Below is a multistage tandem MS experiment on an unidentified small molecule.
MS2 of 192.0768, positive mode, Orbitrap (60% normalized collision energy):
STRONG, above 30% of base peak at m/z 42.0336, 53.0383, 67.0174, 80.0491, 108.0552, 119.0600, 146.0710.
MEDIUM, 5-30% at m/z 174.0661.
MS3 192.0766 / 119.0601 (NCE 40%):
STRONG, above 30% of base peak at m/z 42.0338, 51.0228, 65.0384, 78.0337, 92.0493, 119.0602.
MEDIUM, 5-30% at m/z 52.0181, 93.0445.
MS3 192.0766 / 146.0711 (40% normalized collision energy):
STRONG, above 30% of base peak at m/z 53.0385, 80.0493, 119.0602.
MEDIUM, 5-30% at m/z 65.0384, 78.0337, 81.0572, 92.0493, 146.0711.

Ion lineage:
C9H10N3O2+, minus CH2O2 gives C8H8N3+
In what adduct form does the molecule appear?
[M+H]+
Give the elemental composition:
C9H9N3O2
Putative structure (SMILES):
Cc1nc2ccnn2c(C)c1C(=O)O
